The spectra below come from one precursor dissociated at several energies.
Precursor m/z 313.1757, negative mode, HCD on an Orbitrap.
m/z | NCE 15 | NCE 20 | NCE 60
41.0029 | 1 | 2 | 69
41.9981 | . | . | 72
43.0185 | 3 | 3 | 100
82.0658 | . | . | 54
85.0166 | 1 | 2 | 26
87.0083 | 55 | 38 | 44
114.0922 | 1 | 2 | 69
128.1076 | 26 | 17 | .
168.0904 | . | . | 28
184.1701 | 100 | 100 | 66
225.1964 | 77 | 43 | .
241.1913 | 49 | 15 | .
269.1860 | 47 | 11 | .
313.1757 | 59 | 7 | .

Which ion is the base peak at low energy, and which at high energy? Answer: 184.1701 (C11H22NO-) and 43.0185 (C2H3O-), respectively.
Q: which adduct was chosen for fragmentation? [M-H]-. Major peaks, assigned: 269.1860 C14H25N2O3-, 241.1913 C13H25N2O2-, 225.1964 C13H25N2O-, 184.1701 C11H22NO-, 168.0904 C8H12N2O2-, 128.1076 C7H14NO-, 114.0922 C6H12NO-, 87.0083 C3H3O3-. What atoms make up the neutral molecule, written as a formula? C15H26N2O5. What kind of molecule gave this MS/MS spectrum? Carboxylic acids and derivatives / Amino acids, peptides, and analogues. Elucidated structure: CC(C)CCNC(=O)C(CC(C)C)NC(=O)C1OC1C(=O)O. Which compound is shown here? e-64c.
